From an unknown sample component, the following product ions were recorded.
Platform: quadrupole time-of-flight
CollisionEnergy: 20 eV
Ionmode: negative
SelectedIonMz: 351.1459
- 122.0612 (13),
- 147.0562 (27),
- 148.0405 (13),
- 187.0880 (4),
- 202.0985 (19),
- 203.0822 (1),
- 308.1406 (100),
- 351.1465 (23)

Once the [M-H]- adduct is accounted for, M = 351.1459 + 1.0073 = 352.1532 Da.
Q: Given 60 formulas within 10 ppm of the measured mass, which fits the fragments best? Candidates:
C19H20N4O3 -1.0 ppm, 100%
C15H24F3N2O2P +1.2 ppm, 98%
C10H22FN8O3P -1.3 ppm, 100%
C14H21ClN8O +1.4 ppm, 93%
C13H21N8O2P +1.9 ppm, 100%
Candidate C19H20N4O3 preferred (-1.0 ppm, RDBE 12); candidates such as C13H21N8O2P achieve the same coverage only with more heteroatom kinds.
Annotated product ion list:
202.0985 C11H12N3O-, loss of C8H7NO2
187.0880 C11H11N2O-, loss of C8H8N2O2
147.0562 C8H7N2O-, loss of C11H12N2O2
Structure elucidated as Cc1ccc2oc(NCC(O)CNc3nc4cc(C)ccc4o3)nc2c1; its formula is C19H20N4O3.
